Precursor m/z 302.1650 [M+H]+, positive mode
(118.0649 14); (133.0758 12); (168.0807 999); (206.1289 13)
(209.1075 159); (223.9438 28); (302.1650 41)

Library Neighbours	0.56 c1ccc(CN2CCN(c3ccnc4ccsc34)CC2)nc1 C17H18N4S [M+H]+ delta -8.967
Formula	C20H19N3
Fragments	209.1075 C14H13N2+; 168.0807 C12H10N+
Smiles	c1cc(N)ccc1C(C)=NN(c1ccccc1)c1ccccc1
Instrument	Orbitrap ID-X
Collision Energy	20% (normalized)
